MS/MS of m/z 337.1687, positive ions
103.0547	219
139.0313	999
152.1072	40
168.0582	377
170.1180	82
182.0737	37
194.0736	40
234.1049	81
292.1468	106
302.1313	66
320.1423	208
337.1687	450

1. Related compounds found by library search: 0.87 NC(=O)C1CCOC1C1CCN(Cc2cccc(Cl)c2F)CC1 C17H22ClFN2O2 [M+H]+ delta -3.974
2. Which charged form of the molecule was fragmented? [M+H]+
3. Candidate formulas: C18H25ClN2O2 (+2.9 ppm), C9H21FN10OS (+2.9 ppm), C11H22ClFN8O (+7.5 ppm), C19H28OS2 (+9.7 ppm); 43 CHNOPSFCl formulas within 10 ppm
4. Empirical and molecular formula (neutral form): C18H25ClN2O2
5. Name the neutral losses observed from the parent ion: H3N (ammonia) to 320.1423; CH3NO (formamide (or NH3 + CO)) to 292.1468
6. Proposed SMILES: NC(=O)C1CCOC1C1CCN(CCc2ccccc2Cl)CC1
7. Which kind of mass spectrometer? Bruker timsTOF Pro 2
8. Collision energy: 40 eV
9. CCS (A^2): 176.1
